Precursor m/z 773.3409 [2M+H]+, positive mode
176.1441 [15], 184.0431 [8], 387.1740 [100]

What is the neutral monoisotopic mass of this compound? 386.1664
Based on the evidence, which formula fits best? C21H26N2O3S
Fragment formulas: 387.1740 C21H27N2O3S+, 184.0431 C8H10NO2S+, 176.1441 C12H18N+
Structure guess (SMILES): C1CN(C(=O)CNc2ccc(S(C)(=O)=O)cc2)CCC1Cc1ccccc1
Which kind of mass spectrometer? Bruker timsTOF Pro 2
Energy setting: 40 eV
Collision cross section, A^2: 285.2
